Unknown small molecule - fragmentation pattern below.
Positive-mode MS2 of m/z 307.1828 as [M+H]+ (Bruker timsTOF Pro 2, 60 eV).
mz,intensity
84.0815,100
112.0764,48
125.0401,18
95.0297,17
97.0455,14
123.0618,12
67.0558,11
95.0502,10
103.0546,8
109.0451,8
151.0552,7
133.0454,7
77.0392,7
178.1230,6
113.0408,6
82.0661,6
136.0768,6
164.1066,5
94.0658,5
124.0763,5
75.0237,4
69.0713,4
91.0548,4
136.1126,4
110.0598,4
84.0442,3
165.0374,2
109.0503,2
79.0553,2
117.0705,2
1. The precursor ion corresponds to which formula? C17H24FN2O2+
2. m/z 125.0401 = C7H6FO+
3. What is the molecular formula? C17H23FN2O2
4. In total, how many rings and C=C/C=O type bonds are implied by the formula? 7
5. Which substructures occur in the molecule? amide; primary amine; benzene ring; piperidine; aryl fluoride
6. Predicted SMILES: NC1CCC(C(=O)N2CCC(Oc3ccc(F)cc3)CC2)C1
